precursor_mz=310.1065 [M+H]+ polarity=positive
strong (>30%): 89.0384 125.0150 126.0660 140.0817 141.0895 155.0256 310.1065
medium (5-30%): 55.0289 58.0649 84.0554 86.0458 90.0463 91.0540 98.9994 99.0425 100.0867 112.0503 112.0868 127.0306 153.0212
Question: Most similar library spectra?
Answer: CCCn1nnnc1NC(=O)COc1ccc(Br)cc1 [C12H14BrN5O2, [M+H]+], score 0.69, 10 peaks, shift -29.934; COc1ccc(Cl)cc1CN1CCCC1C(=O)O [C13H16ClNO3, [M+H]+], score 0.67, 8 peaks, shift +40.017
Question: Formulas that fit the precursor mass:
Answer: C13H16ClN5O2 (-0.1 ppm), C12H16N5O3P (+0.5 ppm), C8H13F2N7O4 (-1.6 ppm), C10H16F5NO4 (-2.3 ppm); 25 CHNOPSFCl formulas within 5 ppm
Question: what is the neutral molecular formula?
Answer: C13H16ClN5O2
Question: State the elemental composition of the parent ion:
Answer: C13H17ClN5O2+
Question: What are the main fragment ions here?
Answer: 155.0256 C8H8ClO+, 127.0306 C7H8Cl+, 125.0150 C7H6Cl+, 98.9994 C5H4Cl+, 91.0540 C7H7+, 90.0463 C7H6+, 89.0384 C7H5+, 86.0458 CH4N5+
Question: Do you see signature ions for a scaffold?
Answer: 125.0150 = chlorobenzyl
Question: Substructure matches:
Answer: amide, benzene ring, aryl chloride
Question: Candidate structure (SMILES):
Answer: CCCn1nnnc1NC(=O)COc1ccc(Cl)cc1C
Question: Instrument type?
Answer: Orbitrap ID-X, MSn scans merged into one pseudo-MS2
Question: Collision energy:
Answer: stepped or merged NCE 20/30/40/60
